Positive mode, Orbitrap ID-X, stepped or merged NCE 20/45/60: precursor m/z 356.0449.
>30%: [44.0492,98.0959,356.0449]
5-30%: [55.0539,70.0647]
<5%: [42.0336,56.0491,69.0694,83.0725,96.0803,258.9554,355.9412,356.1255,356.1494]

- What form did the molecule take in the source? [M+H]+
- From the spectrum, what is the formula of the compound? C16H15Cl2NO4
- Inferred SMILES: CN1CCC(OC(=O)c2cc3cc(Cl)cc(Cl)c3oc2=O)CC1
